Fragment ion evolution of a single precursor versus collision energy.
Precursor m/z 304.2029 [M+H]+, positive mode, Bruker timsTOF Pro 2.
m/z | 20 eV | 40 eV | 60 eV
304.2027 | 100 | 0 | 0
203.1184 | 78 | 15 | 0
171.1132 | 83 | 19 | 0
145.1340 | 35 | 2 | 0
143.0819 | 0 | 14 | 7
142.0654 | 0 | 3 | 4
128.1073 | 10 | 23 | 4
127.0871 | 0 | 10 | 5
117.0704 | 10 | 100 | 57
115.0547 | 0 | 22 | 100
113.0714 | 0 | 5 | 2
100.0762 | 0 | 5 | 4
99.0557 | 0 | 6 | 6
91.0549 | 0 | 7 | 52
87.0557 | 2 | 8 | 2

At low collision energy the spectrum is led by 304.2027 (C17H26N3O2+); at high energy, 115.0547 (C9H7+) takes over.
Q: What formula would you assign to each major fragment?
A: 203.1184 C12H15N2O+, 171.1132 C8H15N2O2+, 145.1340 C7H17N2O+, 143.0819 C6H11N2O2+, 128.1073 C7H14NO+, 127.0871 C6H11N2O+, 117.0704 C9H9+, 115.0547 C9H7+
Q: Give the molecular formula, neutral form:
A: C17H25N3O2
Q: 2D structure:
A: c1ccc2c(c1)CC2CNC(=O)NCCN1CCCOCC1
